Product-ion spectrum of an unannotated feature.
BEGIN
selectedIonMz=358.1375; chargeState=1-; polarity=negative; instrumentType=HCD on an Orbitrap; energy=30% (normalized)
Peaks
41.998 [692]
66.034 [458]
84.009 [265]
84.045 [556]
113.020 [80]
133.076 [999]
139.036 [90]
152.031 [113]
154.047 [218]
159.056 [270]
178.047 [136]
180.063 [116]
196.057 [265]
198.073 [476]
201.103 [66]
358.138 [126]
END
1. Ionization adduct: [M-H]-
2. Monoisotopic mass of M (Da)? 359.1445
3. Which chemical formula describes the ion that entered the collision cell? C19H18F2N3O2-
4. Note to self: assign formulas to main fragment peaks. 178.047 C10H6F2N-, 159.056 C9H7N2O-, 154.047 C8H6F2N-, 133.076 C8H9N2-, 84.045 C4H6NO-, 84.009 C3H2NO2-, 66.034 C4H4N-, 41.998 CNO-
5. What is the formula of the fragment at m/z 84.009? C3H2NO2-
6. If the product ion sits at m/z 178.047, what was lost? C9H12N2O2
7. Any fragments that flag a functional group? 41.998 = cyanate
8. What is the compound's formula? C19H19F2N3O2
9. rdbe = 11
10. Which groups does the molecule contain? alcohol; urea; benzene ring; pyridine; pyrrolidine; aryl fluoride
11. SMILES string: O=C(Nc1ccc2c(n1)CCC2)N1CC(O)CC1c1ccc(F)c(F)c1
